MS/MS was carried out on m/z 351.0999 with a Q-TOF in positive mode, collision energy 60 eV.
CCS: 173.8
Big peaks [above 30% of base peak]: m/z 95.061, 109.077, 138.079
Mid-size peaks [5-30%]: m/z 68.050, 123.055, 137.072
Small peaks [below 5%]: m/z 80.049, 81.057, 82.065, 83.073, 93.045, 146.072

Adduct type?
[M+H]+
Neutral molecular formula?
C16H18N2O5S
Substructures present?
carboxylic acid, aniline nitrogen, sulfonamide, benzene ring, pyridine
Give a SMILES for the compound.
Cc1cc(S(=O)(=O)Nc2c(C)ccn(C)c2=O)cc(C(=O)O)c1C
